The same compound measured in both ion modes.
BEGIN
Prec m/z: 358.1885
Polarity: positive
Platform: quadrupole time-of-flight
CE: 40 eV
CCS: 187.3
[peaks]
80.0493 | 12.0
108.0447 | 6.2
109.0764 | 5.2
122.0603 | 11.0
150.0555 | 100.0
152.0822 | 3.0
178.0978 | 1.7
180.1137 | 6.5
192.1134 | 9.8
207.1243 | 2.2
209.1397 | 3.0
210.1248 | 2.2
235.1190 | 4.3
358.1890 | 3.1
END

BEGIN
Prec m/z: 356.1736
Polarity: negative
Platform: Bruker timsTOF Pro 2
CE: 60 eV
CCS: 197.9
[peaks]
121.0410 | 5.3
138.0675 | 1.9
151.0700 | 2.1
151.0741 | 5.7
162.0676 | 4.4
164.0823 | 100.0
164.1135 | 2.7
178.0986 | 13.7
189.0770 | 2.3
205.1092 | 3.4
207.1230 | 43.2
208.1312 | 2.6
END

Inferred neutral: 357.1812 from 358.1885 as [M+H]+; 357.1809 from 356.1736 as [M-H]-
Composition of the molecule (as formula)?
C18H23N5O3
Annotated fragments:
from the [M-H]- precursor, 205.1092 C10H13N4O-, 178.0986 C9H12N3O-, 164.0823 C8H10N3O-, 162.0676 C8H8N3O-, 121.0410 C6H5N2O-
Compound:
6-[1-(2-cyclopropyl-5-methyl-1,3-oxazole-4-carbonyl)pyrrolidin-3-yl]-2-(dimethylamino)pyrimidin-4-ol
Candidate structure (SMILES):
Cc1oc(C2CC2)nc1C(=O)N1CCC(c2cc(O)nc(N(C)C)n2)C1
